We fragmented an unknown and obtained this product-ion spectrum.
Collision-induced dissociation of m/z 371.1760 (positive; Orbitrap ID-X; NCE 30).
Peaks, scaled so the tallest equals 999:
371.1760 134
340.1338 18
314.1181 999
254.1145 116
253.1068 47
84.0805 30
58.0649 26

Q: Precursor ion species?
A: [M+H]+
Q: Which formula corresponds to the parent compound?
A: C17H22N8S
Q: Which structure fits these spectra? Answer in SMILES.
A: CCSc1nc2ncc(-c3ccnc(N4CCN(C)CC4)n3)c(C)n2n1
